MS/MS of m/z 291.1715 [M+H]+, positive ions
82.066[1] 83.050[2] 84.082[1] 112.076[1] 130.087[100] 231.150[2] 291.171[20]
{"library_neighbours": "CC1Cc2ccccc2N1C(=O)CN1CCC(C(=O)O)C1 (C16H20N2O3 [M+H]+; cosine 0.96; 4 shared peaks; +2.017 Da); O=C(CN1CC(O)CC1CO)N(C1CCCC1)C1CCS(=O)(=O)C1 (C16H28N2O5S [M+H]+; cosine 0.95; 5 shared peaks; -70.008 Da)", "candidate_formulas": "C16H22N2O3 (+4.1 ppm), C16H22F4 (-5.3 ppm), C13H26N2O3S (-7.5 ppm), C9H19FN8O2 (+9.4 ppm); 16 CHNOPSFCl formulas within 10 ppm", "formula": "C16H22N2O3", "fragments": "130.087 C6H12NO2+", "smiles": "O=C(CN1CC(O)CC1CO)N1CCCc2ccccc21", "name": "2-[(2S,4R)-4-hydroxy-2-(hydroxymethyl)pyrrolidin-1-yl]-1-(1,2,3,4-tetrahydroquinolin-1-yl)ethan-1-one", "instrument": "Bruker timsTOF Pro 2", "collision_energy": "stepped 20/40/60 eV"}
